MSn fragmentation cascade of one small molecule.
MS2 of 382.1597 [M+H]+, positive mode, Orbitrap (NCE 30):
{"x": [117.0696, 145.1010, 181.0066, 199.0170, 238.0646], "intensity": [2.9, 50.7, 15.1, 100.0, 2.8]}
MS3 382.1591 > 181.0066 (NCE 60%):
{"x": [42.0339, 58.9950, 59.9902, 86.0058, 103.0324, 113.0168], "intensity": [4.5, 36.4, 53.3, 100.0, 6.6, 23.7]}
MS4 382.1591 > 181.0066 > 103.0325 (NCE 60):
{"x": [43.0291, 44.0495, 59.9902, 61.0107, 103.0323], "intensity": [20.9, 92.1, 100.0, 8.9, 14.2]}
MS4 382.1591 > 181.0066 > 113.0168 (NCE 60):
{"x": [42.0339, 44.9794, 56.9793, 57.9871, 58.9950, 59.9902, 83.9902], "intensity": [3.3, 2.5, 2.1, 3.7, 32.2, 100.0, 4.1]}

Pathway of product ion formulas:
C21H24N3O2S+ -(C14H19N)-> C7H5N2O2S+ -(C3O2)-> C4H5N2S+
1. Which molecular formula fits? C21H23N3O2S
2. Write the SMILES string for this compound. c1(C)ccccc1C1CC(N(C(=O)c2cnc3n(c2=O)CCS3)C2CC2)C1
